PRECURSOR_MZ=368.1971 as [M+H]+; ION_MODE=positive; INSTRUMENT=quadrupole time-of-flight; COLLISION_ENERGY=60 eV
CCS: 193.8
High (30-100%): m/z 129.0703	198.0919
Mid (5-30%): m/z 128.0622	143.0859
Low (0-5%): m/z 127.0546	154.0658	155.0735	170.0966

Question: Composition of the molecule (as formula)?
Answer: C21H25N3O3
Question: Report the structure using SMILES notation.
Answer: Cc1cccc(-c2ccc(C(=O)NC3C(=O)NCC34CCOCC4)n2C)c1
